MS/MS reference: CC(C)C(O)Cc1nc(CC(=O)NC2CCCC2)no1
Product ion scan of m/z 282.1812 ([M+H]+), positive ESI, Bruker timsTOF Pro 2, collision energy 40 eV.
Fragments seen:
High (> 30 %): [69.0699 [C5H9+]	97.0398 [C4H5N2O+]	99.0557 [C4H7N2O+]	100.0507 [C3H6N3O+]	126.0305 [C4H4N3O2+]	151.0868 [C8H11N2O+]	178.0982 [C9H12N3O+]	179.0819 [C9H11N2O2+]]
Mid (5–30 %): [97.0651 [C6H9O+]	114.0917 [C6H12NO+]	124.0764 [C7H10NO+]	125.0350 [C5H5N2O2+]]
